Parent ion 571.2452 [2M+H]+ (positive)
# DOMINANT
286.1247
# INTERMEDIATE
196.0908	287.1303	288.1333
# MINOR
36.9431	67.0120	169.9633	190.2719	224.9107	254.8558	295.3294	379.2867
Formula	C14H17F2NO3
Smiles	CC(O)(CN1CCC(c2c(F)cccc2F)C1)C(=O)O
Instrument	Bruker timsTOF Pro 2
Collision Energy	stepped 20/40/60 eV
